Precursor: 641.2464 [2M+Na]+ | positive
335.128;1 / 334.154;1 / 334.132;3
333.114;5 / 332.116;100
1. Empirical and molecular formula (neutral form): C18H16FN3O
2. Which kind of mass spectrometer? Bruker timsTOF Pro 2
3. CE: 60 eV
4. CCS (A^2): 255.4
